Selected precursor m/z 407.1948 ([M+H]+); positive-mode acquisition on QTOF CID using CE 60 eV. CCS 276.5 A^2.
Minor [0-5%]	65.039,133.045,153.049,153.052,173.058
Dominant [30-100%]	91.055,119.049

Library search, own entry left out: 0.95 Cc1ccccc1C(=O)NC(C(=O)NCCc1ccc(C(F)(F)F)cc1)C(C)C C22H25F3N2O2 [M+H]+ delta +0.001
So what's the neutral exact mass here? 406.1868
Possible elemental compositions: C22H25F3N2O2 (+1.8 ppm), C13H27N8O5P (+8.2 ppm), C11H32Cl2N10S (-8.4 ppm); 118 CHNOPSFCl formulas within 10 ppm
Predicted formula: C22H25F3N2O2
Structure, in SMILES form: Cc1ccccc1C(=O)NC(C(=O)NC(C)c1cccc(C(F)(F)F)c1)C(C)C
